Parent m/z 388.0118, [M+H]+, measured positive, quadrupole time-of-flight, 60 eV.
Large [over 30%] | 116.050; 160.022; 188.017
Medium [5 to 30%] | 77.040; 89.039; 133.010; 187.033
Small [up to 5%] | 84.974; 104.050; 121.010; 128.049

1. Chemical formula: C17H14BrN3OS
2. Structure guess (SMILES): CCN(C(=O)c1csc(-c2ccccc2)n1)c1ccc(Br)cn1
